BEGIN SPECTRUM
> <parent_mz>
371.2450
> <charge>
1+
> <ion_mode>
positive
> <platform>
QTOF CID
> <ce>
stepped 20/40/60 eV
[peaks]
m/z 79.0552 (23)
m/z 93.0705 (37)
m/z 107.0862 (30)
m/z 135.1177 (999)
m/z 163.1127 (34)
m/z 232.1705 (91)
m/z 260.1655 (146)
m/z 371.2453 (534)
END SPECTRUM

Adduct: [M+H]+
Formula: C21H30N4O2
Smiles: C12CC3CC(C1)CC(C(=O)N1CCCC1C(=O)NCCc1ncc[nH]1)(C3)C2
